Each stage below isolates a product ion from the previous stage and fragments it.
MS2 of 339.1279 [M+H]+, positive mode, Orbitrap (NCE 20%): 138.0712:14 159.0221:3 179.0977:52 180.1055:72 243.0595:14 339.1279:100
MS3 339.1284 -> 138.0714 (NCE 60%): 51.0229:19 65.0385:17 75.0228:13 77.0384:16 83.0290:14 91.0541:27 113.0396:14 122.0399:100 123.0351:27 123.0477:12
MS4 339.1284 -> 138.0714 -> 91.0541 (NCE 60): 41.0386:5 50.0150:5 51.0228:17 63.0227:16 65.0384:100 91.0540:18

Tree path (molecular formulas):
C15H20FN4O2S+ -(C7H11N3O2S)-> C8H9FN+ -(CH2FN)-> C7H7+
1. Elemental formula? C15H19FN4O2S
2. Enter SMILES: O=S(=O)(c1cn(C)nc1C)N1CCN(c2ccccc2F)CC1
